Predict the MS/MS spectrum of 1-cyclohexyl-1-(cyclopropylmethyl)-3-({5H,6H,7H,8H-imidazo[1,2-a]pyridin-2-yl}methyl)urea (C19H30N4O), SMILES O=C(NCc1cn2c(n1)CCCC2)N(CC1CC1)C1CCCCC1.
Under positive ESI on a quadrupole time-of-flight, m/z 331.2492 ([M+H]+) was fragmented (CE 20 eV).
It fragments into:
over 30%: 178.098 [C9H12N3O+]. 5 to 30%: 135.093 [C8H11N2+]; 154.160 [C10H20N+]; 331.250 [C19H31N4O+].
Collision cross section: 189.6
